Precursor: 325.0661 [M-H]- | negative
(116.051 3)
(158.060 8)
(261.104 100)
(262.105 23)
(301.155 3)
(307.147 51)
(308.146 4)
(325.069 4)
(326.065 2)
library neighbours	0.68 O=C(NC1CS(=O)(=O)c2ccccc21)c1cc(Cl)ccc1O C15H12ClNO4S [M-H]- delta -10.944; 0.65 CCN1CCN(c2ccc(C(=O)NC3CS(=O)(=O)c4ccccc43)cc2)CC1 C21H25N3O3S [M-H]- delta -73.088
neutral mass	326.0725
formula	C17H14N2O3S
fragments	261.104 C17H13N2O-; 158.060 C10H8NO-
groups	amide, sulfone, benzene ring, indole
smiles	O=C(NC1CS(=O)(=O)c2ccccc21)c1cc2ccccc2[nH]1
instrument	Bruker timsTOF Pro 2
collision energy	20 eV
ccs	185.1
